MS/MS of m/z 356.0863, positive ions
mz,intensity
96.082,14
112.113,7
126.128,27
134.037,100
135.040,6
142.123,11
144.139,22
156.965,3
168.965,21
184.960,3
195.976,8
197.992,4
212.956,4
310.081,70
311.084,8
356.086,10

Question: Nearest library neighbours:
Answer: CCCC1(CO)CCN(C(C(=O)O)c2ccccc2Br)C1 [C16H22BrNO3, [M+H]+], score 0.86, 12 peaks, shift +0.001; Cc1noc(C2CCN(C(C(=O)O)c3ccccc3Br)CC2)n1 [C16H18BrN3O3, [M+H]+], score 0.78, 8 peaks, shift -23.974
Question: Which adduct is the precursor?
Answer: [M+H]+
Question: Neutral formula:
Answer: C16H22BrNO3
Question: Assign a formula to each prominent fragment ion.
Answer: 310.081 C15H21BrNO+; 195.976 C8H7BrN+; 168.965 C7H6Br+; 144.139 C8H18NO+; 142.123 C8H16NO+; 134.037 C8H6O2+; 126.128 C8H16N+; 96.082 C6H10N+
Question: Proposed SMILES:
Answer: CCCC1(CO)CCN(C(C(=O)O)c2cccc(Br)c2)C1
Question: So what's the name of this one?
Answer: 2-(3-bromophenyl)-2-[3-(hydroxymethyl)-3-propylpyrrolidin-1-yl]acetic acid
Question: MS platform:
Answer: Bruker timsTOF Pro 2
Question: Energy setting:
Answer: 40 eV
Question: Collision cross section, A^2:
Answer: 176.4
